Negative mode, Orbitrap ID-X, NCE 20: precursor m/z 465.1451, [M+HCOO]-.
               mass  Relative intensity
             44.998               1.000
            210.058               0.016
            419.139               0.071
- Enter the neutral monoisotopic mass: 420.1467
- Formulas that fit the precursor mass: C19H24N4O5S (+0.4 ppm), C14H28O14 (-2.4 ppm), C21H25ClN2O5 (+4.0 ppm); 93 CHNOPSFCl formulas within 5 ppm
- Neutral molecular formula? C19H24N4O5S
- What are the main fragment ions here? 419.139 C19H23N4O5S-, 44.998 CHO2-
- Top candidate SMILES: c1c(S(=O)(=O)N2CCC(C(=O)NCc3ccc4c(c3)OCO4)CC2)ncn1CC
- Molecule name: N-[(2H-1,3-BENZODIOXOL-5-YL)METHYL]-1-[(1-ETHYL-1H-IMIDAZOL-4-YL)SULFONYL]PIPERIDINE-4-CARBOXAMIDE
